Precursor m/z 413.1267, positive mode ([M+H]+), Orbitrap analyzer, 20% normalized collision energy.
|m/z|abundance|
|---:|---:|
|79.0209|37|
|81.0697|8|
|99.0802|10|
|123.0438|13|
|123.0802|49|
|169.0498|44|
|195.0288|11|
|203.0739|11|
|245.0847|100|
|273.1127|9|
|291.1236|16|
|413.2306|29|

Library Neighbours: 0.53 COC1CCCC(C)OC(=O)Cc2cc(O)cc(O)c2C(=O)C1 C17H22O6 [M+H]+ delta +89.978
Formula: C19H24O8S
Fragments: 291.1236 C16H19O5+; 273.1127 C16H17O4+; 79.0209 C2H7OS+
Np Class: Polyketides > Macrolides > Zearalenones
Name: Sumalarin C
Smiles: CC1CCCC(SCC(O)C(=O)O)CC(=O)c2c(O)cc(O)cc2CC(=O)O1
Reported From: Penicillium sumatraense
